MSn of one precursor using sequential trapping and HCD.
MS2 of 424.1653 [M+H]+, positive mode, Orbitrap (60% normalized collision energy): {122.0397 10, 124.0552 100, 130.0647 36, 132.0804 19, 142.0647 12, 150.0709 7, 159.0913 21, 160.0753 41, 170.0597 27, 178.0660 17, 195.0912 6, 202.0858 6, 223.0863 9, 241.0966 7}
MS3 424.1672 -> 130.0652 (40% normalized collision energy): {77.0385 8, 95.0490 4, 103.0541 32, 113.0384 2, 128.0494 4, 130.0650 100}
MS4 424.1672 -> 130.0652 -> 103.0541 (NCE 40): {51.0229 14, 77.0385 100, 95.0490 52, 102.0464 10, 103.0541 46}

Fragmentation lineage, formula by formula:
C23H23FN3O4+ -(C14H15FN2O4)-> C9H8N+ -(CHN)-> C8H7+
1. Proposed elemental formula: C23H22FN3O4
2. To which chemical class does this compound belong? Organic acids and derivatives > Peptidomimetics > Hybrid peptides
3. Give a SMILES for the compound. COC(=O)C(Cc1c[nH]c2ccccc12)NC(=O)C1CC(=O)N(c2ccccc2F)C1
4. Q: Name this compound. EiM08-09419
